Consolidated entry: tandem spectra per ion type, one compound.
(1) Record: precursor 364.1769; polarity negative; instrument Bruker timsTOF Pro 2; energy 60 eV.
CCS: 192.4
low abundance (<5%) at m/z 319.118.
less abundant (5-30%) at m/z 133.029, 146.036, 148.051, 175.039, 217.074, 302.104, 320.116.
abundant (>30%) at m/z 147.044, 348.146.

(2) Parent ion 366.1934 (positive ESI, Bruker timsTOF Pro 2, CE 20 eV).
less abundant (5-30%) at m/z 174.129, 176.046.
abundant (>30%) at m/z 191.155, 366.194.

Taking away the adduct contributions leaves 365.1842 from 364.1769 as [M-H]-, 365.1861 from 366.1934 as [M+H]+.
Formula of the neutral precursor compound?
C20H23N5O2
What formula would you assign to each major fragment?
from the [M-H]- precursor, 348.146 C19H18N5O2-, 320.116 C17H14N5O2-, 302.104 C17H12N5O-, 148.051 C7H6N3O-, 146.036 C7H4N3O-
Putative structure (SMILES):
CN(C)c1cccc(C2CCCN2C(=O)c2cnc3c(cnn3C)c2O)c1
